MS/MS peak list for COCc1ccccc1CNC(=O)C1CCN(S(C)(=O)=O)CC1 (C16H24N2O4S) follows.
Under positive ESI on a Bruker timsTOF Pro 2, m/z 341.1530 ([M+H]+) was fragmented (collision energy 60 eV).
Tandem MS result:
68.050 2
77.039 14
78.985 4
79.055 3
82.065 22
84.081 100
91.055 18
93.070 32
103.055 5
105.070 22
108.012 12
117.057 2
118.066 10
120.081 52
162.059 5
174.092 4
